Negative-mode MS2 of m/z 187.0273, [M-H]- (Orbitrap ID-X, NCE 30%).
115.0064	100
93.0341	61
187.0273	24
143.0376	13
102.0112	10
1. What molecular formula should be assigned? C7H9ClN2O2
2. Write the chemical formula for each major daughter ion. 143.0376 C6H8ClN2-; 115.0064 C4H4ClN2-
3. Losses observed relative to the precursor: CO2 (carbon dioxide) to 143.0376
4. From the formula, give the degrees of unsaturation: 4
5. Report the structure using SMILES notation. Cc1nn(C(C)C(=O)O)cc1Cl
